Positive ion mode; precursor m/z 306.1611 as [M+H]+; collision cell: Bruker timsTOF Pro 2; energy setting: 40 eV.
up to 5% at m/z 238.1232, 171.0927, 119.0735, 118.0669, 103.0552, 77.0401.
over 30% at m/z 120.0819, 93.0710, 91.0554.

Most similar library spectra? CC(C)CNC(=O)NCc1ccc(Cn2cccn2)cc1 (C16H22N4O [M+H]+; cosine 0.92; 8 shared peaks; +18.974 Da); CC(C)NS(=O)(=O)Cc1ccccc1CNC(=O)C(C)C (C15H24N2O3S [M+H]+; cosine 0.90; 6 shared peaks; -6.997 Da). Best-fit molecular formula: C19H19N3O. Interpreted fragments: 120.0819 C8H10N+; 93.0710 C7H9+; 91.0554 C7H7+. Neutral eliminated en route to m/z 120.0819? C11H10N2O. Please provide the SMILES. O=C(Cc1ccccc1)NCc1ccc(Cn2cccn2)cc1.
